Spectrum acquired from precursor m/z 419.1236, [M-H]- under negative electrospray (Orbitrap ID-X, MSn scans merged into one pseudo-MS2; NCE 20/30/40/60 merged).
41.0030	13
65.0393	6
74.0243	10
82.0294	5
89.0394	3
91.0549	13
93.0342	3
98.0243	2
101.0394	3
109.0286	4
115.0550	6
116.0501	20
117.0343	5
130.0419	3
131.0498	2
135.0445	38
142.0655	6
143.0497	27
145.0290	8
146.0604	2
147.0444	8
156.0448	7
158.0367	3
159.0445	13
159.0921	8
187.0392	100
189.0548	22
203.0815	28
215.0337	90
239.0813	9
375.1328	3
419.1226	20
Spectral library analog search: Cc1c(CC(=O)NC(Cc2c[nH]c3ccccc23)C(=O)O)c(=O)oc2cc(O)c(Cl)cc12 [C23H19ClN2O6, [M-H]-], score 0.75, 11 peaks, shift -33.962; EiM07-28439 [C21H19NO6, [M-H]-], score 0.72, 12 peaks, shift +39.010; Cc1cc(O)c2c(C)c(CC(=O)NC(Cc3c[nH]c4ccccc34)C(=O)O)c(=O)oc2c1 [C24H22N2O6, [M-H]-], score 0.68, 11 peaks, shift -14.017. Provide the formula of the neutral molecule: C23H20N2O6. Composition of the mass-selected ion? C23H19N2O6-. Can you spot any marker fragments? 74.0243 = glycinate. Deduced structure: Cc1c(CC(=O)NC(Cc2c[nH]c3ccccc23)C(=O)O)c(=O)oc2cc(O)ccc12. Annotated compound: EiM07-20340.
